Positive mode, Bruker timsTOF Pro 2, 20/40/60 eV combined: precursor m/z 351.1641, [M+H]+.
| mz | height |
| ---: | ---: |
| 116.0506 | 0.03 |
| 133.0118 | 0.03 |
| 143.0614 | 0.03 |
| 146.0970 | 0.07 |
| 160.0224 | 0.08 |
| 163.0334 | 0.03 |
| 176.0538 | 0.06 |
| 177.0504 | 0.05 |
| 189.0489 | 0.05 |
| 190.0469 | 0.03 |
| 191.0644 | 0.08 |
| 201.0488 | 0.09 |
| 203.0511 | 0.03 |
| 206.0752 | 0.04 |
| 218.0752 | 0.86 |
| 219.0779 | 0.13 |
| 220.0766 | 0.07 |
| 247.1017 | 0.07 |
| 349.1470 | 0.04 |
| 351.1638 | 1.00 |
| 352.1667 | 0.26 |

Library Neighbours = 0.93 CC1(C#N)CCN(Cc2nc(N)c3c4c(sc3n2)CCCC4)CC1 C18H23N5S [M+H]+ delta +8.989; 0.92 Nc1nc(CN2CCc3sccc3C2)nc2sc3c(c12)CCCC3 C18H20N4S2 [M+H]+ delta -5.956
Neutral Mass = 350.1565
Formula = C20H22N4S
Smiles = Nc1nc(CN2CCc3ccccc3C2)nc2sc3c(c12)CCCC3
